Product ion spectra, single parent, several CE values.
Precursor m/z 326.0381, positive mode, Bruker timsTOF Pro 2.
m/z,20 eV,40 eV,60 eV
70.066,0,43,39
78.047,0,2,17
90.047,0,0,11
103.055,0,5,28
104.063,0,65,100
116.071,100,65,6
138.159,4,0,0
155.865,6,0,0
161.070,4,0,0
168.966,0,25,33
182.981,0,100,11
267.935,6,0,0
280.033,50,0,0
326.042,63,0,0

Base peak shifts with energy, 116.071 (C5H10NO2+) first, then 104.063 (C8H8+) at the top of the ramp.
Ion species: [M+H]+
Note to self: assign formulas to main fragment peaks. 280.033 C13H15BrNO+; 182.981 C8H8Br+; 168.966 C7H6Br+; 116.071 C5H10NO2+; 104.063 C8H8+; 103.055 C8H7+; 90.047 C7H6+; 78.047 C6H6+
What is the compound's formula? C14H16BrNO3
Structure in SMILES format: O=C(O)C1CCCN1C(=O)CCc1cccc(Br)c1
